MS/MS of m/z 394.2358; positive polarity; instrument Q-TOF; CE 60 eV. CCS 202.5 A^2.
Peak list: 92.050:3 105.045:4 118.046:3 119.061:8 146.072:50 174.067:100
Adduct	[M+H]+
Neutral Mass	393.2277
Precursor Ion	C21H28N7O+
Formula	C21H27N7O
Groups	amide; pyridine; piperidine; pyrazole
Smiles	C(=O)(c1cnc2c(c1)c(C)nn2C)N1CCCC(c2nnc3n2CCCCC3)C1
